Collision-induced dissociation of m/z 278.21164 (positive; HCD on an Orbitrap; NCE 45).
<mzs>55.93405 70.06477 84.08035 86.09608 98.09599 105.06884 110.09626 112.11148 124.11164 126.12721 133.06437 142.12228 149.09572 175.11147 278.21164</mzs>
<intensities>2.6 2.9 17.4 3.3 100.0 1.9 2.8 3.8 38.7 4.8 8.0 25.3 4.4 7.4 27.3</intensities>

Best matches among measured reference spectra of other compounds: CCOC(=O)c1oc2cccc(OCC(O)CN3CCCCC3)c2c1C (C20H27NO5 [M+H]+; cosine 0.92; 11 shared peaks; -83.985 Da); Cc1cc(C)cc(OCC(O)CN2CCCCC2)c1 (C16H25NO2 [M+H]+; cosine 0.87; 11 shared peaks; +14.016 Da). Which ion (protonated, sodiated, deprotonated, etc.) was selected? [M+H]+. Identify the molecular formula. C17H27NO2. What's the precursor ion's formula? C17H28NO2+. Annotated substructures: alcohol, tertiary amine, benzene ring, piperidine. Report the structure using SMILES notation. C(Oc1ccc(CCC)cc1)C(O)CN1CCCCC1.
